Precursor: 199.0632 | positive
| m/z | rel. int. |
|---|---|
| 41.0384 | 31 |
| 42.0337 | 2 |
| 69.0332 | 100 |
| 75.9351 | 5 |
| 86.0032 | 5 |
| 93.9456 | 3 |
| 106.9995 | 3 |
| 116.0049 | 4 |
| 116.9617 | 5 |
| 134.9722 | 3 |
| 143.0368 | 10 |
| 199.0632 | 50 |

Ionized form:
[M+H-H2O]+
Formula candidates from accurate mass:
C9H13ClN2O2 (-0.3 ppm), C4H14Cl2N6 (+3.6 ppm), C5H11F3N4S (+3.9 ppm); 6 CHNOPSFCl formulas within 5 ppm
Give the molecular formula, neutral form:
C9H13ClN2O2
Identify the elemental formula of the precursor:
C9H12ClN2O+
Product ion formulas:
143.0368 C6H8ClN2+; 69.0332 C4H5O+; 41.0384 C3H5+
Substructures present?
carboxylic acid, pyrazole, aryl chloride
SMILES:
Cc1nn(CC(C)C(=O)O)c(C)c1Cl
MS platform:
Orbitrap ID-X
CE:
stepped or merged NCE 20/30/60
